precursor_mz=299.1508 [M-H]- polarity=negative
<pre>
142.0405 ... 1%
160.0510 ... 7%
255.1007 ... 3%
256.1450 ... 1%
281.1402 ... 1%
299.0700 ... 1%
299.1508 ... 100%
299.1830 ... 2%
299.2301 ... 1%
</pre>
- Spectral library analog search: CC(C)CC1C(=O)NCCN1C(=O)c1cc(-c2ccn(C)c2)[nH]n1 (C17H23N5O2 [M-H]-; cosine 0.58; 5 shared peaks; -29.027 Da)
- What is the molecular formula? C16H20N4O2
- How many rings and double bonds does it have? 9
- Suggested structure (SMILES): CC(C)CC1C(=O)NCCN1C(=O)c1cc2cnccc2[nH]1
- Instrument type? Orbitrap ID-X
- CE: NCE 20%
